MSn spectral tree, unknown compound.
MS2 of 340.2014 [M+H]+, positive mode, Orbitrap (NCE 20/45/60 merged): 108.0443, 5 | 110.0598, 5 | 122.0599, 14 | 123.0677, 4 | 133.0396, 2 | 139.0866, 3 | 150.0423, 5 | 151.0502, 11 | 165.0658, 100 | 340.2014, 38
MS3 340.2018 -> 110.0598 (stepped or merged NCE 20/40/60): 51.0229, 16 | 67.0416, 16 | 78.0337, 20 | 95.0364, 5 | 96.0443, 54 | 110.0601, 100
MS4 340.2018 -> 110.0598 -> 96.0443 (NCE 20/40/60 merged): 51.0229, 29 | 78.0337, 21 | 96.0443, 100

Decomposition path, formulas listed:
C20H26N3O2+ -(C14H18N2O)-> C6H8NO+ -(CH2)-> C5H6NO+
{"formula": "C20H25N3O2", "smiles": "C1CC(NC(=O)NCc2ccc(OC)nc2)CCC1c1ccccc1"}
